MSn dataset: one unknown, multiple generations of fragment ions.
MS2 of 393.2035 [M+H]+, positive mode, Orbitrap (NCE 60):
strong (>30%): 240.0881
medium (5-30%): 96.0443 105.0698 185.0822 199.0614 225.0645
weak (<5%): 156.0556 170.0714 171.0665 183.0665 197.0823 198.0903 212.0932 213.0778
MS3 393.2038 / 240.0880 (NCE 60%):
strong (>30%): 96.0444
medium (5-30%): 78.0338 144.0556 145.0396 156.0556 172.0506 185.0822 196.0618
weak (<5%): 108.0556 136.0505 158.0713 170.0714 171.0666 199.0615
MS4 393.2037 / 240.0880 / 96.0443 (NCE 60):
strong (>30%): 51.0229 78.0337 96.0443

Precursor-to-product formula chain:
C21H25N6O2+, minus C9H15NO gives C12H10N5O+
1. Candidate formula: C21H24N6O2
2. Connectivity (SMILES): COC1C2CC3CN(C(=O)Nc4c(-c5cnn(C)c5)nc5ccccn45)C1C3C2
